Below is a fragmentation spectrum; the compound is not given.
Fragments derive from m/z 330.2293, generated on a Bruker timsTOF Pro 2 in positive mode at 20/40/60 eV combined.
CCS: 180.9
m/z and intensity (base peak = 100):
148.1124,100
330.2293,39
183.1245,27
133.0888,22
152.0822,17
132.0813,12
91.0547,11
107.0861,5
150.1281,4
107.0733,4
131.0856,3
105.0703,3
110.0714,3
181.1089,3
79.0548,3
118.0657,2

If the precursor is [M+H]+, then M = 330.2293 - 1.0073 = 329.2220 Da.
Even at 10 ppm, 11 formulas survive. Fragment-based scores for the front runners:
C18H27N5O +1.4 ppm, 100%
C15H28FN5O2 -2.1 ppm, 92%
C16H32N3O2P -3.6 ppm, 78%
C15H31N5OS -8.8 ppm, 92%
C18H32FNOS +9.6 ppm, 69%
Chosen: C18H27N5O. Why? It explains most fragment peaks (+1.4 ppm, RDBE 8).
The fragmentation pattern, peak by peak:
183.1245 C8H15N4O+, loss of C10H13N
152.0822 C7H10N3O+, loss of C11H18N2
150.1281 C10H16N+, loss of C8H12N4O
148.1124 C10H14N+, loss of C8H14N4O
133.0888 C9H11N+, loss of C9H17N4O
132.0813 C9H10N+, loss of C9H18N4O
91.0547 C7H7+, loss of C11H21N5O
Matched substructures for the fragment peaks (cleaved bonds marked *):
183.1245 *N(C)CC1OCCC1c1ncn[nH]1
152.0822 *CC1OCCC1c1ncn[nH]1
150.1281 *Cc1ccc(C(C)C)nc1C
148.1124 *Cc1ccc(C(C)C)nc1C
Spectrum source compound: Cc1nc(C(C)C)ccc1CN(C)CC1OCCC1c1ncn[nH]1, C18H27N5O.
